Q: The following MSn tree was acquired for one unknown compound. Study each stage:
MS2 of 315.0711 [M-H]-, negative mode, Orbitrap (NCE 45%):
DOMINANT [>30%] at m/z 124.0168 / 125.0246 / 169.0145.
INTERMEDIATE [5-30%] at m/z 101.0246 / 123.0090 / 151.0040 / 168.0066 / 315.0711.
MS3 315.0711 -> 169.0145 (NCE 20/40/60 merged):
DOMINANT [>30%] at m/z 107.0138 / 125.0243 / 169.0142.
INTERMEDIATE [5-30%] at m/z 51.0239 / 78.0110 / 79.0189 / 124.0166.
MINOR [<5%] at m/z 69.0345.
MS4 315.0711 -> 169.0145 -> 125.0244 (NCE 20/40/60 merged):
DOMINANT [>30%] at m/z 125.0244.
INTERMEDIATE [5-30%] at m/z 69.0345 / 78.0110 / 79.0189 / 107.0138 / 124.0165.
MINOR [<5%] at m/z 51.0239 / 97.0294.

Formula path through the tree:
C13H15O9- -(C6H10O4)-> C7H5O5- -(CO2)-> C6H5O3-
1. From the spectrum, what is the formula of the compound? C13H16O9
2. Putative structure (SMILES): O=C(OC1COC(CO)C(O)C1O)c1cc(O)c(O)c(O)c1
3. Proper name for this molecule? Ginnalin C
4. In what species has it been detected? Acer rubrum, Acer pycnanthum
